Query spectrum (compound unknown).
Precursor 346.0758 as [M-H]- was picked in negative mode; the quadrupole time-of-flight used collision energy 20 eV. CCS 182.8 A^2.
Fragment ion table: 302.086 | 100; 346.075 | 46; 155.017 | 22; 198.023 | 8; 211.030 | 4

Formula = C17H17NO5S
Smiles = CS(=O)(=O)c1cccc(C(=O)NC(Cc2ccccc2)C(=O)O)c1
